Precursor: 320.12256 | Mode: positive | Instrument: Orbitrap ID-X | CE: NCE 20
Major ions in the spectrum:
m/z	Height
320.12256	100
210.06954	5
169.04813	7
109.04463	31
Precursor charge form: [M+H]+
Exact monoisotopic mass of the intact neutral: 319.1155
Q: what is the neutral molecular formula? C16H18FN3OS
Which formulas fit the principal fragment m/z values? 210.06954 C9H12N3OS+, 109.04463 C7H6F+
Is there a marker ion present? 109.04463 = fluorobenzyl
Output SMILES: Cc1cc(=O)n(Cc2cccc(F)c2)c(N2CCSCC2)n1
